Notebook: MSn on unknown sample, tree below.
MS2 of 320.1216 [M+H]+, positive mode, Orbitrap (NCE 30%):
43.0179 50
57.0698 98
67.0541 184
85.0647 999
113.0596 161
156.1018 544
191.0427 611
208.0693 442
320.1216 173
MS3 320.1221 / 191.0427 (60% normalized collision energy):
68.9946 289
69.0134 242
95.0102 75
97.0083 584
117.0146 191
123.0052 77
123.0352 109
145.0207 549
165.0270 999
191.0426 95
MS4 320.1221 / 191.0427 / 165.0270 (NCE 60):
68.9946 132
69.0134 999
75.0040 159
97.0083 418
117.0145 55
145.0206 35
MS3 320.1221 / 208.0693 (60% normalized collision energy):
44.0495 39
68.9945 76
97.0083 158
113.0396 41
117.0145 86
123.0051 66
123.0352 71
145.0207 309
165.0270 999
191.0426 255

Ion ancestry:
C13H17F3N3O3+, minus C6H11NO2 gives C7H6F3N2O+, minus C2H2 gives C5H4F3N2O+
C13H17F3N3O3+, minus C6H8O2 gives C7H9F3N3O+
formula: C13H16F3N3O3
smiles: O=C(NCCn1nc(C(F)(F)F)ccc1=O)C1CCOCC1
